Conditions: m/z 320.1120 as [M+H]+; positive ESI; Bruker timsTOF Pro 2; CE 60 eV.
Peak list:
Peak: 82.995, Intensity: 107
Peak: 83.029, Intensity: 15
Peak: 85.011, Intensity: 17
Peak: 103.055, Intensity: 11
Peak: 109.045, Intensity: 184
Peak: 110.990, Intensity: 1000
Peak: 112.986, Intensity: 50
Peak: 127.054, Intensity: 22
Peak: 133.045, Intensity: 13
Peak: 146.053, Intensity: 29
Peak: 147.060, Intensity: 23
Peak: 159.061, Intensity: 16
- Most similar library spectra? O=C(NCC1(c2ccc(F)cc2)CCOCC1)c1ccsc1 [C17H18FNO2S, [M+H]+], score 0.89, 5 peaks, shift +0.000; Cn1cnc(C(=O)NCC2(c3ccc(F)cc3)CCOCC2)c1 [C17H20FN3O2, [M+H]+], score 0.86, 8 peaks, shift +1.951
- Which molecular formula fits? C17H18FNO2S
- Give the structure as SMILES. O=C(NCC1(c2ccc(F)cc2)CCOCC1)c1cccs1
